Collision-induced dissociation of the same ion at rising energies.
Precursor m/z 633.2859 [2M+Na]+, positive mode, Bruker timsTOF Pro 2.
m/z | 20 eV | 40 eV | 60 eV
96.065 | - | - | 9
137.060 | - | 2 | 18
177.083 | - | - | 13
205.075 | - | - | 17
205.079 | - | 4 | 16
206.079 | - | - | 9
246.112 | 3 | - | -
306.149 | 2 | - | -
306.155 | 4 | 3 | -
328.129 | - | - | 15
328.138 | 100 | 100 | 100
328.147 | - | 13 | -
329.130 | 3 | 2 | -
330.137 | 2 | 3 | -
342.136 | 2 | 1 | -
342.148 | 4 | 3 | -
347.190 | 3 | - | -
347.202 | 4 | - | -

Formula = C14H19N5O3
Smiles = Cc1noc(C2CC(OC)CN2C(=O)C(C)n2cccn2)n1
